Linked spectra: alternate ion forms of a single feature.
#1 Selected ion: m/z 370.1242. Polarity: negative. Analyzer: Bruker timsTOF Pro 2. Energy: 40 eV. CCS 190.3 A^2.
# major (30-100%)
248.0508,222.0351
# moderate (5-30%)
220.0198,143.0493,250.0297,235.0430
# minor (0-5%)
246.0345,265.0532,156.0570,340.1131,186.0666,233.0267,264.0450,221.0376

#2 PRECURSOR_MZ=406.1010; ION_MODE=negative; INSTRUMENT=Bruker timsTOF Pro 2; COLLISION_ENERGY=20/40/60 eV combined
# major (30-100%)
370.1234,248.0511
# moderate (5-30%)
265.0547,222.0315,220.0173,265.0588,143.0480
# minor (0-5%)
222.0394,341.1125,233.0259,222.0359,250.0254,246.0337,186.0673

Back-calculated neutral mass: 371.1315 from 370.1242 as [M-H]-, 371.1316 from 406.1010 as [M+Cl]-.
formula: C19H21N3O3S
fragments: from the [M-H]- precursor, 340.1131 C18H18N3O2S-, 246.0345 C11H8N3O2S-, 220.0198 C9H6N3O2S-, 186.0666 C10H8N3O-, 156.0570 C9H6N3-
smiles: C(O)C(Cc1ccccc1C)Nc1ncnc2ccc(S(C)(=O)=O)cc12
